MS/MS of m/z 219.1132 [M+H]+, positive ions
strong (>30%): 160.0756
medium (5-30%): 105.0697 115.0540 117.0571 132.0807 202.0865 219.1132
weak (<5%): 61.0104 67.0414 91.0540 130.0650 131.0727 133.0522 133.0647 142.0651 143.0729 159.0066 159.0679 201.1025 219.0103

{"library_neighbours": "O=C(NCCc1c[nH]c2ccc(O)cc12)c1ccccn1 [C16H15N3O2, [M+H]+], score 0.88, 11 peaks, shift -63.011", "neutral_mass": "218.1055", "candidate_formulas": "C12H14N2O2 (+1.8 ppm), C9H15FN2O3 (-3.4 ppm)", "formula": "C12H14N2O2", "fragments": "202.0865 C12H12NO2+, 160.0756 C10H10NO+, 132.0807 C9H10N+, 117.0571 C8H7N+, 115.0540 C9H7+", "neutral_losses": "H3N (ammonia) to 202.0865", "rdbe": "7", "class": "Organoheterocyclic compounds > Indoles and derivatives > Hydroxyindoles", "smiles": "c1cc2[nH]cc(CCNC(C)=O)c2cc1O", "name": "N-Acetyl-5-hydroxytryptamine", "reported_from": "Homo sapiens", "instrument": "Orbitrap ID-X", "collision_energy": "stepped or merged NCE 15/20/60"}
